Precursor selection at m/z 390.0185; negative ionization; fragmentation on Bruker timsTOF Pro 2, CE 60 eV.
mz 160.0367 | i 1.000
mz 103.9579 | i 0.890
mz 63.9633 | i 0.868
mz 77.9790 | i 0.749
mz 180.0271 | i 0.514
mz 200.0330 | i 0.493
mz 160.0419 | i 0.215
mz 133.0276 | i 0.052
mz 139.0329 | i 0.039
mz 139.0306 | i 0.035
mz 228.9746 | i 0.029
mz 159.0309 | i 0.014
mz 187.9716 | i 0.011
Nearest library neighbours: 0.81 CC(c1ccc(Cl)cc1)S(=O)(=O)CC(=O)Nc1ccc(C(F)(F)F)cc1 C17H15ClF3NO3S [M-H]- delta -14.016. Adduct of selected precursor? [M-H]-. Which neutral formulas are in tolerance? C16H13ClF3NO3S (+0.3 ppm), C19H6FN3O6 (+4.4 ppm), C15H16F2NO3PS2 (-5.0 ppm), C12H17F3NO4PS2 (-7.9 ppm); 204 CHNOPSFCl formulas within 10 ppm. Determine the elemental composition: C16H13ClF3NO3S. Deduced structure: O=C(CS(=O)(=O)Cc1ccc(Cl)cc1)Nc1cccc(C(F)(F)F)c1.
